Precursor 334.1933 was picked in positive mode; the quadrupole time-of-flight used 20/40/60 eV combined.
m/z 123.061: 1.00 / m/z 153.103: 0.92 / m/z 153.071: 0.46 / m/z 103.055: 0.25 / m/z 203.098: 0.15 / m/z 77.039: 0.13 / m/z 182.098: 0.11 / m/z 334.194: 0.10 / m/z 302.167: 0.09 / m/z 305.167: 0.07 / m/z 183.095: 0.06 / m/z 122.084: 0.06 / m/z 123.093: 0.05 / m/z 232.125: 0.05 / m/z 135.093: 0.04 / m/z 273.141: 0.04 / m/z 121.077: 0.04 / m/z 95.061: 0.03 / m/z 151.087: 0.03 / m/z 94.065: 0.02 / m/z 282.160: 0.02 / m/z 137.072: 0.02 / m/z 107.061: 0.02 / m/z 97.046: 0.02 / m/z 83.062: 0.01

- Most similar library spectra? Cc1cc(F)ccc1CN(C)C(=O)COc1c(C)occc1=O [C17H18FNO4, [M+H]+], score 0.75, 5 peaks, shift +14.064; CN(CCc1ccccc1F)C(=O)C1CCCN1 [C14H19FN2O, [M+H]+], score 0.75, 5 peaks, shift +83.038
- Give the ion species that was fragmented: [M+H]+
- Which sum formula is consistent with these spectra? C18H24FN3O2
- Formula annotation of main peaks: 305.167 C17H22FN2O2+, 302.167 C17H21FN3O+, 182.098 C10H13FNO+, 153.103 C8H13N2O+, 153.071 C9H10FO+, 123.061 C8H8F+, 103.055 C8H7+, 77.039 C6H5+
- RDBE: 8
- Contained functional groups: methoxy; secondary amine; benzene ring; pyrazole; aryl fluoride
- Candidate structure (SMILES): COCc1cc(CNCC2CCOC2c2ccnn2C)ccc1F
